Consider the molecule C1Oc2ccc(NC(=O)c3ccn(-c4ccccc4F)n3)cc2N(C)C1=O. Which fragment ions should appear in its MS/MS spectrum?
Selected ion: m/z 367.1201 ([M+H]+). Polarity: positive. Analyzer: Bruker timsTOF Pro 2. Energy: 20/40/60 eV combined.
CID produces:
# MAJOR (30-100%)
189.0466 [C10H6FN2O+]
# MODERATE (5-30%)
134.0406 160.0436 [C9H5FN2+] 367.1205 [C19H16FN4O3+]
# MINOR (0-5%)
95.0293 [C6H4F+] 107.0294 141.0452 [C9H5N2+]
